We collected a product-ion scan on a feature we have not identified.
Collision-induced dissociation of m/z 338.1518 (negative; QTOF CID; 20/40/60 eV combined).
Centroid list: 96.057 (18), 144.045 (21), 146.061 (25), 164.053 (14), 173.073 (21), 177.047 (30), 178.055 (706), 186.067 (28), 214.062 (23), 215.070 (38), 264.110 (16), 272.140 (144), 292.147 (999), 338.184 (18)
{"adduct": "[M+HCOO]-", "formula": "C15H20FN3O2", "smiles": "CCC(C)NC(=O)CNc1cc2c(cc1F)NC(=O)CC2"}
